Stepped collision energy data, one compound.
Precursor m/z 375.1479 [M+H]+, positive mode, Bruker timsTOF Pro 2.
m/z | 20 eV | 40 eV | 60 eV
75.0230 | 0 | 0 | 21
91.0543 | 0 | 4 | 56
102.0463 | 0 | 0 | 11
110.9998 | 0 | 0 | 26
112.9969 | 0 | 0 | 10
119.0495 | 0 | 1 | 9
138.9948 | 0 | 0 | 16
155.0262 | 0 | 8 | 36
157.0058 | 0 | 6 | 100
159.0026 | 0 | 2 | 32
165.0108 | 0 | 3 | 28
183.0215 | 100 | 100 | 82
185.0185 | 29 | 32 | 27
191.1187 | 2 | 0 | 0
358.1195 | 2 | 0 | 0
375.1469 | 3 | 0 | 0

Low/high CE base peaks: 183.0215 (C9H8ClO2+) / 157.0058 (C7H6ClO2+).
Label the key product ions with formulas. 183.0215 C9H8ClO2+; 165.0108 C9H6ClO+; 157.0058 C7H6ClO2+; 155.0262 C8H8ClO+; 138.9948 C7H4ClO+; 110.9998 C6H4Cl+; 102.0463 C8H6+; 91.0543 C7H7+. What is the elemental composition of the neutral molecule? C20H23ClN2O3. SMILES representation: c1c(CNCc2cc(Cl)c3c(c2)OCCO3)cccc1NC(=O)CCC.
